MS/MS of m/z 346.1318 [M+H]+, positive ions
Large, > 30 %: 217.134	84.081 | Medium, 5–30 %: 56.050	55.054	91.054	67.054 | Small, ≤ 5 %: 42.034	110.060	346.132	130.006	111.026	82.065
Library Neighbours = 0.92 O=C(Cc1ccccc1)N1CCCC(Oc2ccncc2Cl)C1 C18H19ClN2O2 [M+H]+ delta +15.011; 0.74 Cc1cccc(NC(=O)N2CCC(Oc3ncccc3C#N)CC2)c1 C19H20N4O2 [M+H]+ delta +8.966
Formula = C18H20ClN3O2
Diagnostic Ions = 91.054 = benzyl/tropylium, 84.081 = tetrahydropyridinium (piperidine type)
Rdbe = 10
Smiles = O=C(NCc1ccccc1)N1CCC(Oc2ncccc2Cl)CC1
Instrument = Orbitrap ID-X
Collision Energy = NCE 15/20/60 merged
